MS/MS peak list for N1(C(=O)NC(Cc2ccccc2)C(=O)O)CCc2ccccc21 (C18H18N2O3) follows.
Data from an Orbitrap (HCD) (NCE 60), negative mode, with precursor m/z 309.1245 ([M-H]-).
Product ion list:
- TALL, >30%: 41.9979 [CNO-] 91.0545 [C7H7-] 116.0496 [C8H6N-] 118.0653 [C8H8N-]
- MEDIUM, 5-30%: 147.0440 [C9H7O2-]
- SHORT, <5%: 103.0544 [C8H7-]
